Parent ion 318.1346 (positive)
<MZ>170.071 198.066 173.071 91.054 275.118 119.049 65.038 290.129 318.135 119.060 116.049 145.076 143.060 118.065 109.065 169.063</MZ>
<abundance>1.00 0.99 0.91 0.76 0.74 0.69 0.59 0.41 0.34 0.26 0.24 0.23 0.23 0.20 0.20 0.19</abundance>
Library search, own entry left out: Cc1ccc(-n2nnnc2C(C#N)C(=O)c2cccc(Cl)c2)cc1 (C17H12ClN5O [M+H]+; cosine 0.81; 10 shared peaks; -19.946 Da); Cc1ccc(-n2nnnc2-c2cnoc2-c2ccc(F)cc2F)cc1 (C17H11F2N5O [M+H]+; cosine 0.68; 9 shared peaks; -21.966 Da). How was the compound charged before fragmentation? [M+H]+. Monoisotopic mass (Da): 317.1277. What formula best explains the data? C18H15N5O. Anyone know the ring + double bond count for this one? 14. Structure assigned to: 1-(4-methylphenyl)-5-[5-(4-methylphenyl)-4-isoxazolyl]-1H-tetraazole. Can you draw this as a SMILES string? Cc1ccc(-c2oncc2-c2nnnn2-c2ccc(C)cc2)cc1. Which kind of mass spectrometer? Orbitrap ID-X, MSn scans merged into one pseudo-MS2. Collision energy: merged NCE 20/30/40/60.
